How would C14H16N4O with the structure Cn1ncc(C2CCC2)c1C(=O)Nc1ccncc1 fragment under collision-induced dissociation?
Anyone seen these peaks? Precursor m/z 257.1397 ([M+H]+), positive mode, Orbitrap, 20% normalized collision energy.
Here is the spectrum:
mz = [96.044,121.040,135.092,163.087,229.109,257.140]
y = [28,9,6,19,17,100]
ann = ["","C6H5N2O+","C8H11N2+","C9H11N2O+","C12H13N4O+","C14H17N4O+"]
